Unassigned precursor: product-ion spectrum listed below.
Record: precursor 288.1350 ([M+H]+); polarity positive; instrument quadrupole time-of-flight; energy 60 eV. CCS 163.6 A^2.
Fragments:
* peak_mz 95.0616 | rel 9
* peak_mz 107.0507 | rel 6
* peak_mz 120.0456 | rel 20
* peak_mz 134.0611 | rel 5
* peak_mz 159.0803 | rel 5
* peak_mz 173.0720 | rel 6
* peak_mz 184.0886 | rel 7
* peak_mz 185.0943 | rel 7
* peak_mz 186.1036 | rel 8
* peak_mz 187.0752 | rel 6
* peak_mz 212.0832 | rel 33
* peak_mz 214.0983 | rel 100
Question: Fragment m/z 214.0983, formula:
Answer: C12H12N3O+
Question: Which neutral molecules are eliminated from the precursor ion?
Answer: C3H6O2 (C3H6O2 (methyl acetate or propionic acid)) to 214.0983
Question: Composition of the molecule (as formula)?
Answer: C15H17N3O3
Question: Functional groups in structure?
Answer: ester; methoxy; benzene ring
Question: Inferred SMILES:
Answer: O=C(OC)C1CCc2nnc(-c3ccccc3OC)n2C1
